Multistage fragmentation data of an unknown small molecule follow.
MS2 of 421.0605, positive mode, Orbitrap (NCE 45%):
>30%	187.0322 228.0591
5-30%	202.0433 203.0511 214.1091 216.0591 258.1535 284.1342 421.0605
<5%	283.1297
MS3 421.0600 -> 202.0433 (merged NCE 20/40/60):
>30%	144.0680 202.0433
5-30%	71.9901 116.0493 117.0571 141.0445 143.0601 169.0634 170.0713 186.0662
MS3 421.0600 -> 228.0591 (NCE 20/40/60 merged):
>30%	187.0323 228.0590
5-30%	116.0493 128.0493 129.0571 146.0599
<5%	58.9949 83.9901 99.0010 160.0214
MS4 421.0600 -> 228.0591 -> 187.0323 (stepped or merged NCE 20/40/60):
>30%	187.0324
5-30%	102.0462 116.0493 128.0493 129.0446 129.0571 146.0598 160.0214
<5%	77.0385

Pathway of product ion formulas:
C18H15F2N4O2S2+ -(C8H7F2NO2S)-> C10H8N3S+
C18H15F2N4O2S2+ -(C6H5F2NO2S)-> C12H10N3S+ -(C2H3N)-> C10H7N2S+
Q: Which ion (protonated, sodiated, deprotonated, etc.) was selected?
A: [M+H]+
Q: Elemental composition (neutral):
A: C18H14F2N4O2S2
Q: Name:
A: 3,5-DIFLUORO-N-({2-METHYL-6-PHENYLIMIDAZO[2,1-B][1,3,4]THIADIAZOL-5-YL}METHYL)BENZENE-1-SULFONAMIDE
Q: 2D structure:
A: Cc1nn2c(CNS(=O)(=O)c3cc(F)cc(F)c3)c(-c3ccccc3)nc2s1
